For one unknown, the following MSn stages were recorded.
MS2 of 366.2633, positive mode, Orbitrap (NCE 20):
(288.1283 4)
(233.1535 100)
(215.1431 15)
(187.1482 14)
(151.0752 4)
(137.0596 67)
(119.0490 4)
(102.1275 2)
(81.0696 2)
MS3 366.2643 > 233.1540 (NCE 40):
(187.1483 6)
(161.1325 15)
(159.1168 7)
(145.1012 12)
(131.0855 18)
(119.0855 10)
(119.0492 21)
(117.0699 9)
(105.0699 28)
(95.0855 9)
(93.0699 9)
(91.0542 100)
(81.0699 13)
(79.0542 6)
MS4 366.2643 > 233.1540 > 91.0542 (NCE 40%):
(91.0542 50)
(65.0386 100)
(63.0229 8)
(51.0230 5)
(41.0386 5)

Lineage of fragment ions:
C21H36NO4+ -(C6H15NO2)-> C15H21O2+ -(C8H14O2)-> C7H7+
1. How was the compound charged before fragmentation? [M+NH4]+
2. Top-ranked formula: C21H32O4
3. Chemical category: Prenol lipids / Sesquiterpenoids
4. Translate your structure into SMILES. C=C(C(=O)O)C1CC(OC(=O)CC(C)CC)C2(C)CCCC(=C)C2C1
